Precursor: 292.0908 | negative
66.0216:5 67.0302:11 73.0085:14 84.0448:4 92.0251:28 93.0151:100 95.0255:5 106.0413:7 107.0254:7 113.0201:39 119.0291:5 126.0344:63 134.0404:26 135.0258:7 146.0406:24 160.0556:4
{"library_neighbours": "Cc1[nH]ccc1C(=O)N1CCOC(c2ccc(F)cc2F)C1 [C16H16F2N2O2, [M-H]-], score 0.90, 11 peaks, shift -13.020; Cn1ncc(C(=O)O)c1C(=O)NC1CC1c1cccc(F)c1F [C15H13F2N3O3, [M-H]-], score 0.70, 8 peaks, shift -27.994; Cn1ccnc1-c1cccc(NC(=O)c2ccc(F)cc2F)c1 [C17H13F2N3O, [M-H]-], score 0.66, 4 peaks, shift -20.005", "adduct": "[M-H]-", "neutral_mass": "293.0976", "candidate_formulas": "C14H13F2N3O2 (+1.7 ppm), C19H16ClN (+3.2 ppm), C9H14ClF2N7 (+4.6 ppm); 34 CHNOPSFCl formulas within 10 ppm", "formula": "C14H13F2N3O2", "fragments": "113.0201 C6H3F2-, 93.0151 C6H2F-, 92.0251 C4H2N3-", "groups": "amide; benzene ring; morpholine; pyrazole; aryl fluoride", "smiles": "O=C(c1cn[nH]c1)N1CCOC(c2ccc(F)cc2F)C1", "instrument": "Bruker timsTOF Pro 2", "collision_energy": "60 eV", "ccs": "169.6"}
